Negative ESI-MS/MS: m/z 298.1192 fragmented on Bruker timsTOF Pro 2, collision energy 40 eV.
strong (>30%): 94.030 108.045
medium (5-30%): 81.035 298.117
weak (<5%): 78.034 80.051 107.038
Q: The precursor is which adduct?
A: [M-H]-
Q: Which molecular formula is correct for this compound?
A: C16H17N3O3
Q: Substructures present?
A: amide; pyridine
Q: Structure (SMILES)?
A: O=C(Cn1ccccc1=O)NC1CCOC1c1cccnc1
